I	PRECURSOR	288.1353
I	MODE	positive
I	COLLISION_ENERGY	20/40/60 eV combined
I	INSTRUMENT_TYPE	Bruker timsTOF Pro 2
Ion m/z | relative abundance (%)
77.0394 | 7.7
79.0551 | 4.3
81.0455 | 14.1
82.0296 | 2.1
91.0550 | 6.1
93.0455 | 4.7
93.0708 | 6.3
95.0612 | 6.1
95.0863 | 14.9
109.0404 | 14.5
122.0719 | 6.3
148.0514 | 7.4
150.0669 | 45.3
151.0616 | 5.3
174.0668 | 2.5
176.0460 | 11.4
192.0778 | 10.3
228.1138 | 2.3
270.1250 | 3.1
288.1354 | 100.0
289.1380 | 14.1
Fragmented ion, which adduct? [M+H]+. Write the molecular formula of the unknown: C15H17N3O3. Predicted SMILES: Cc1noc2ncc(NC(=O)CC3CC4CCC3O4)cc12.
